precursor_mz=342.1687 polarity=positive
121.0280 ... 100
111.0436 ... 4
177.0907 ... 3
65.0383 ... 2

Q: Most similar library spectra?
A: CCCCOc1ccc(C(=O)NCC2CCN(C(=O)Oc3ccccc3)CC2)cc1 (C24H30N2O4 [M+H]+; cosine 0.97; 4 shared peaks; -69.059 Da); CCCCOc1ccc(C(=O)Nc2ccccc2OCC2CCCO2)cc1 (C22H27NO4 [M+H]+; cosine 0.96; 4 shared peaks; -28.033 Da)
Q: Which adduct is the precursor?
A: [M+H]+
Q: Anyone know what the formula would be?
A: C20H23NO4
Q: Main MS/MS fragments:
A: 177.0907 C11H13O2+, 121.0280 C7H5O2+, 111.0436 C6H7O2+
Q: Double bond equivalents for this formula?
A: 10
Q: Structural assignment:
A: CCCCOc1ccc(C(=O)NCC2COc3ccccc3O2)cc1
Q: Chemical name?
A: 4-butoxy-N-(2,3-dihydro-1,4-benzodioxin-2-ylmethyl)benzamide
Q: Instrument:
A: Orbitrap ID-X
Q: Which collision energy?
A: 60% (normalized)
